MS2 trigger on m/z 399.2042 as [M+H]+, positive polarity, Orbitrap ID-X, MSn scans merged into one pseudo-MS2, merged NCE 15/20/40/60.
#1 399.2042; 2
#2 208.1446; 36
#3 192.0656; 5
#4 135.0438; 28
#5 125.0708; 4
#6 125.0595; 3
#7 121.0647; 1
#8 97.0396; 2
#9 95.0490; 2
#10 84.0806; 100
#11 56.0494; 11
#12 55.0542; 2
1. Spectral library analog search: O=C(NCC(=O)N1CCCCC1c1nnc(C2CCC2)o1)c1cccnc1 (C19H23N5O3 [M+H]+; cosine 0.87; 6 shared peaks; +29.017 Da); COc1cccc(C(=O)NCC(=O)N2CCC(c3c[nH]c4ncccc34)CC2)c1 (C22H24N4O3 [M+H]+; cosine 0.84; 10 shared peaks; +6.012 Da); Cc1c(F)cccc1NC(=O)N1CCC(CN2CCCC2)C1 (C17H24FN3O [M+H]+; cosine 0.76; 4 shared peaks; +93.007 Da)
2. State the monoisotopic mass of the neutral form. 398.1954
3. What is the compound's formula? C21H26N4O4
4. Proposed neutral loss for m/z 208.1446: C10H9NO3
5. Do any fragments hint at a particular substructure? 135.0438 = methylenedioxybenzyl or methoxybenzoyl; 84.0806 = tetrahydropyridinium (piperidine type)
6. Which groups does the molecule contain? amide, methoxy, benzene ring, piperidine
7. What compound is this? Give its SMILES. C1CC(c2nnc(C3CCCCN3C(=O)CNC(=O)c3cccc(OC)c3)o2)C1
